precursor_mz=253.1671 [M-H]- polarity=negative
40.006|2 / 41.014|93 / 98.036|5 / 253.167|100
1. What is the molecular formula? C12H22N4O2
2. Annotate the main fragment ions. 98.036 C3H4N3O-
3. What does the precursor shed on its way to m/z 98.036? C9H17NO
4. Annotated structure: CCCCC(CC)CNC(=O)c1nn(C)c(=O)[nH]1
5. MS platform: Orbitrap ID-X
6. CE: stepped or merged NCE 20/30/60
